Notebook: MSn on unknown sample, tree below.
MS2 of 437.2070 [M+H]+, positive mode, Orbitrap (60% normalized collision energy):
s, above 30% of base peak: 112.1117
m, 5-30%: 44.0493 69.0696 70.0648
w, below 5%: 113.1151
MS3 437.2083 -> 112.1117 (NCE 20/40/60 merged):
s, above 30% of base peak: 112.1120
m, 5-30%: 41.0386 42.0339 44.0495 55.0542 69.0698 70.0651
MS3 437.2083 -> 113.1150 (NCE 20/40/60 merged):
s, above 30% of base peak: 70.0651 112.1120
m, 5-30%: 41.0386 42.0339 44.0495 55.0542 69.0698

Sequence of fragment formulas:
C25H29N2O5+ -(C18H15NO5)-> C7H14N+
Q: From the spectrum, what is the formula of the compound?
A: C25H28N2O5
Q: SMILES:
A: COc1ccc(-c2c(NC(=O)CN3CCC(C)CC3)oc3ccccc3c2=O)cc1OC
